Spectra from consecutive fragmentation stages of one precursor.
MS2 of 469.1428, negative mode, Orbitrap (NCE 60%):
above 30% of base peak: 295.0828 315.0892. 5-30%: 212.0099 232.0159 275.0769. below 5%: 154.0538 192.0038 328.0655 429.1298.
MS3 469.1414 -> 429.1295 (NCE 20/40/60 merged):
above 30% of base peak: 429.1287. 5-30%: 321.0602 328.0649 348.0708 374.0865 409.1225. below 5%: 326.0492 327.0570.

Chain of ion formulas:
C23H20F3N6S- -(F2H2)-> C23H18FN6S-
Which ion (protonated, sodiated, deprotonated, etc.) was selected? [M-H]-
Proposed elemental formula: C23H21F3N6S
Connectivity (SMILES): C1(Nc2ncnc3sc(CC(F)(F)F)cc23)CCN(Cc2ccc3[nH]c(C#N)cc3c2)CC1
